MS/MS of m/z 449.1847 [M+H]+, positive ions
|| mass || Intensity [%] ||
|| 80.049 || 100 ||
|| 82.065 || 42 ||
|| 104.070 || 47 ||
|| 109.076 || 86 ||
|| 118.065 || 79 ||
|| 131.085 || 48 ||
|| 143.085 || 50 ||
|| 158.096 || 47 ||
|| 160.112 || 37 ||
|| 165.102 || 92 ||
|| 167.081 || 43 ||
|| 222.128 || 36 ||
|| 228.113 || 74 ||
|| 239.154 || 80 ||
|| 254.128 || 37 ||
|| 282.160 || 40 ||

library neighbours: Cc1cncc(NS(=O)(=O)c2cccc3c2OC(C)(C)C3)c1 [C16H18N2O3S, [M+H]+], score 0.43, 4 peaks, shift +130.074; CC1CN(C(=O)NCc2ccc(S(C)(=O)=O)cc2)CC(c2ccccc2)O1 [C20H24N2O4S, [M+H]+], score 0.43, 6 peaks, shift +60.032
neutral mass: 448.1780
formula: C21H28N4O5S
name: ETHYL N-({1-[4-METHYL-5-(4-METHYLPHENYL)-1,1-DIOXIDO-3-ISOTHIAZOLYL]-4-PIPERIDINYL}CARBAMOYL)GLYCINATE
smiles: CCOC(=O)CNC(=O)NC1CCN(C2=NS(=O)(=O)C(c3ccc(C)cc3)=C2C)CC1
instrument: Orbitrap ID-X
collision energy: 60% (normalized)
